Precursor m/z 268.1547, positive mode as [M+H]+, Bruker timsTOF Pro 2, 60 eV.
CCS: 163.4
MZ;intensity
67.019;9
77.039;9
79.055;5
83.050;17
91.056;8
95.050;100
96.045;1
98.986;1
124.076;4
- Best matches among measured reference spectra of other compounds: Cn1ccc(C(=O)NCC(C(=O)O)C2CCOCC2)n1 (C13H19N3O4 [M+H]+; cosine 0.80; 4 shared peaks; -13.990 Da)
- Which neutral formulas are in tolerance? C14H21NO4 (+1.4 ppm), C11H22FNO5 (-2.9 ppm), C15H17N5 (-3.6 ppm), C8H22N5O3P (+5.2 ppm); 11 CHNOPSFCl formulas within 10 ppm
- Identify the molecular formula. C14H21NO4
- Elemental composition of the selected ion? C14H22NO4+
- Major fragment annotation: 95.050 C6H7O+, 83.050 C5H7O+, 67.019 C4H3O+
- Name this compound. 3-(2-cyclobutylideneacetamido)-2-(oxan-4-yl)propanoic acid
- Annotated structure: O=C(C=C1CCC1)NCC(C(=O)O)C1CCOCC1
